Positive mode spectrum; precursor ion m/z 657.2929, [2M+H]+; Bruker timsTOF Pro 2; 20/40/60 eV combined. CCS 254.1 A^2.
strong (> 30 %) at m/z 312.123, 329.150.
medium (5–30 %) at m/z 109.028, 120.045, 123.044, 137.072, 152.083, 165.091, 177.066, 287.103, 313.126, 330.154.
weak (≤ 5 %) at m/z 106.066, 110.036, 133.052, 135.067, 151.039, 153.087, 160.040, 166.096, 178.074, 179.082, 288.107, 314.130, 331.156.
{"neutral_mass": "328.1423", "formula": "C18H20N2O4", "precursor_ion": "C36H41N4O8+", "groups": "amide, benzene ring", "smiles": "CCCOc1ccc(OCC(=O)Nc2ccc(C(N)=O)cc2)cc1"}
